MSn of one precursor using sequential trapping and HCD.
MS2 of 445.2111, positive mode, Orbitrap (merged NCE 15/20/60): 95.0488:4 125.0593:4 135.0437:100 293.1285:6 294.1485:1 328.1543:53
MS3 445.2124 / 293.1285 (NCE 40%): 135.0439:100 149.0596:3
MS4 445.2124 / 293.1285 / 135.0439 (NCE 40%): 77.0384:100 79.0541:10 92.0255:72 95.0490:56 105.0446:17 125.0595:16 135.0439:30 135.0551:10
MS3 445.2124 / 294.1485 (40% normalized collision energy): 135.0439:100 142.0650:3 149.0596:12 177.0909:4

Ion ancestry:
C27H29N2O4+, minus C9H12O2 gives C18H17N2O2+, minus C10H10N2 gives C8H7O2+
C27H29N2O4+, minus C8H9NO2 gives C19H20NO2+
adduct: [M+H]+
formula: C27H28N2O4
smiles: CCOc1ccc(C(CNC(=O)c2ccc(OC)cc2)c2c[nH]c3ccccc23)cc1OC
